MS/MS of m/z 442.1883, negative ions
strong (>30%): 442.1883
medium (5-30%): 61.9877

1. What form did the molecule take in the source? [M-H]-
2. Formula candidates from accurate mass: C25H25N5O3 (-0.4 ppm), C17H35ClN3O6P (+0.8 ppm), C22H29ClF3N3O (+1.0 ppm), C16H34ClN5O5S (-3.0 ppm); 68 CHNOPSFCl formulas within 5 ppm
3. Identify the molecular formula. C25H25N5O3
4. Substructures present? amide; methoxy; aniline nitrogen; benzene ring; pyridine; piperazine; pyrazole
5. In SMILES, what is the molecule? c1(-n2nc(C)c3c(=O)c(C(=O)N4CCN(c5ccccc5OC)CC4)c[nH]c32)ccccc1
6. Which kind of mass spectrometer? Orbitrap ID-X
7. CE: 20% (normalized)
